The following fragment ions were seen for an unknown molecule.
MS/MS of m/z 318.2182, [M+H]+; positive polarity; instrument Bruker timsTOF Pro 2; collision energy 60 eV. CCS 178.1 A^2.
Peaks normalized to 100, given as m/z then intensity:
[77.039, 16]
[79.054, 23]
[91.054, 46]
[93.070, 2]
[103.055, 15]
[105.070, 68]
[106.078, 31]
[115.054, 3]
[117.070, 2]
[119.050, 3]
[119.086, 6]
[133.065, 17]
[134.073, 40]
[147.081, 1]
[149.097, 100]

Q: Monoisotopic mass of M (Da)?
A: 317.2103
Q: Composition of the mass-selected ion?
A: C18H28N3O2+
Q: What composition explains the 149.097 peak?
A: C10H13O+
Q: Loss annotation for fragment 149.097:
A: C8H15N3O
Q: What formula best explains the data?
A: C18H27N3O2
Q: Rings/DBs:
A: 7
Q: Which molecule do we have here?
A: 1-{1-[(4-methoxy-3,5-dimethylphenyl)methyl]piperidin-3-yl}imidazolidin-2-one
Q: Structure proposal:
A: COc1c(C)cc(CN2CCCC(N3CCNC3=O)C2)cc1C
